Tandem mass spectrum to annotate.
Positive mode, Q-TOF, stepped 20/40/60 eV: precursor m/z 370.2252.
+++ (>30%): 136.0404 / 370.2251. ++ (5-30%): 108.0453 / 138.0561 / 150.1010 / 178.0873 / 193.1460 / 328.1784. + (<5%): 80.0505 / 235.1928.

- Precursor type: [M+H]+
- Give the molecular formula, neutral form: C20H27N5O2
- Annotation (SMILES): CCCOc1nc(C)ccc1C(=O)N1CCCN(c2ccc(C)nn2)CC1
- Name: 1-(6-methyl-2-propoxypyridine-3-carbonyl)-4-(6-methylpyridazin-3-yl)-1,4-diazepane
